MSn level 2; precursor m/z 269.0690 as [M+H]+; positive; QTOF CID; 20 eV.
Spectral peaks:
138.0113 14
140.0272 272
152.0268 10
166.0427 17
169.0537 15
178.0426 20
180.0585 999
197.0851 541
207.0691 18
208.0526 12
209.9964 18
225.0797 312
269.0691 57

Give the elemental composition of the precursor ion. C12H14ClN2O3+
Determine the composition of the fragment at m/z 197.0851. C10H14ClN2+
What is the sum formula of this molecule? C12H13ClN2O3
rdbe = 7
Best-matching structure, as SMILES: O=C(O)C(=O)NC1CCN(c2ccccc2Cl)C1
